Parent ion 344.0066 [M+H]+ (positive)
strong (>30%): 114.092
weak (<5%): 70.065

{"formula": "C12H14BrN3O2S", "smiles": "C=CCN(CCO)Cc1nc(-c2cc(Br)cs2)no1", "instrument": "Bruker timsTOF Pro 2", "collision_energy": "stepped 20/40/60 eV", "ccs": "173.9"}
